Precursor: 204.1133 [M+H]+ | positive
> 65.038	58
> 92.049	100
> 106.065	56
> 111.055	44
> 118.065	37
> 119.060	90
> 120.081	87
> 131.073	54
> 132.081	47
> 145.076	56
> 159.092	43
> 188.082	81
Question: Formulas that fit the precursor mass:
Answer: C11H13N3O (+0.8 ppm), C8H14FN3O2 (-4.8 ppm)
Question: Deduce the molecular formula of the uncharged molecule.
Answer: C11H13N3O
Question: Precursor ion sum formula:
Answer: C11H14N3O+
Question: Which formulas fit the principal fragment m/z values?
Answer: 188.082 C10H10N3O+, 145.076 C9H9N2+, 131.073 C9H9N+, 119.060 C7H7N2+, 92.049 C6H6N+
Question: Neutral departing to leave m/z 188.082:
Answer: CH4
Question: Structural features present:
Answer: lactam; aniline nitrogen; benzene ring
Question: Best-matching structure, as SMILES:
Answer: CC1CC(=O)NN=C1c1ccc(N)cc1
Question: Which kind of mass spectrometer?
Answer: Orbitrap ID-X
Question: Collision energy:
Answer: NCE 60
